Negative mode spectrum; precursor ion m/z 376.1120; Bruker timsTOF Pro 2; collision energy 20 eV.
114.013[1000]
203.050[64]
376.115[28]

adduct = [M-H]-
neutral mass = 377.1198
candidate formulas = C18H23ClF3NS (+0.2 ppm), C21H19N3O2S (-1.4 ppm), C13H27Cl2FN3O2P (-2.4 ppm), C18H20FN3O3S (-4.4 ppm); 117 CHNOPSFCl formulas within 10 ppm
formula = C21H19N3O2S
rdbe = 14
smiles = Cc1ccc2c(CSc3nnc(C)n3Cc3ccccc3)cc(=O)oc2c1
